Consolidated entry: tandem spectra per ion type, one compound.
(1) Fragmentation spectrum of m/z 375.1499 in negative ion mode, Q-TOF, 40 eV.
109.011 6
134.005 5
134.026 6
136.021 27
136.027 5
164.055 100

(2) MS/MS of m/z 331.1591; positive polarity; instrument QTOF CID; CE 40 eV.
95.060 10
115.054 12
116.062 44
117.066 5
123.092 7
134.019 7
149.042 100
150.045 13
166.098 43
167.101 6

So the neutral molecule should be 330.1517 from 375.1499 as [M+HCOO]-, 330.1518 from 331.1591 as [M+H]+.
1. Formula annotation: C17H22N4OS
2. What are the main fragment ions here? from the [M+HCOO]- precursor, 164.055 C9H10NS-; 136.021 C7H6NS-; 134.005 C7H4NS-; 109.011 C6H5S-
3. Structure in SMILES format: Cc1[nH]ncc1CCCNC(=O)NC1CCSc2ccccc21
